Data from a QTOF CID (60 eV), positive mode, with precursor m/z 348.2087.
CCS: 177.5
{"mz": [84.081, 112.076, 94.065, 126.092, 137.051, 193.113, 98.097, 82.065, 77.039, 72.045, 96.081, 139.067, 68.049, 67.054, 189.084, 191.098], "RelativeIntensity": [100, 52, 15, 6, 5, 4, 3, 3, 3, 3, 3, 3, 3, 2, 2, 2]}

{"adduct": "[M+H]+", "formula": "C19H26FN3O2", "diagnostic_ions": "84.081 = tetrahydropyridinium (piperidine type), 77.039 = phenyl", "rdbe": "8", "smiles": "CC(=O)N1CCC(C(=O)Nc2cc(F)ccc2N2CCCCC2)CC1"}
